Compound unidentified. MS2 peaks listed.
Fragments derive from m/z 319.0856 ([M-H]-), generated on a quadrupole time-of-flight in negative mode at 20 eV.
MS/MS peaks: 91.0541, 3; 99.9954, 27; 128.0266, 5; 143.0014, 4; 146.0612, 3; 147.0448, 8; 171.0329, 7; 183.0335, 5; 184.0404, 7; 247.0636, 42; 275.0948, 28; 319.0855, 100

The [M-H]- assignment implies a neutral mass of 319.0856 + 1.0073 = 320.0929 Da.
Of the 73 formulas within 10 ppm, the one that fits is C16H17ClN2O3 (+0.3 ppm, RDBE 9).
The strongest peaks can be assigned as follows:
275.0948 C15H16ClN2O-, loss of carbon dioxide (CO2)
247.0636 C13H12ClN2O-, loss of C3H4O2
171.0329 C7H8ClN2O-, loss of C9H8O2
147.0448 C9H7O2-, loss of C7H9ClN2O
99.9954 C4H3ClN-, loss of C12H13NO3
Fragment-to-structure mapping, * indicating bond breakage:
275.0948 *C(Cc1ccccc1)NC(=O)c1cc(Cl)cn1CC
247.0636 *C(Cc1ccccc1)NC(=O)c1cc(Cl)cn1*
171.0329 *NC(=O)c1cc(Cl)cn1CC
147.0448 *C(Cc1ccccc1)C(=O)O
Top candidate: (2R)-2-[(4-chloro-1-ethyl-1H-pyrrol-2-yl)formamido]-3-phenylpropanoic acid, C16H17ClN2O3, SMILES C(c1ccccc1)C(NC(=O)c1cc(Cl)cn1CC)C(=O)O
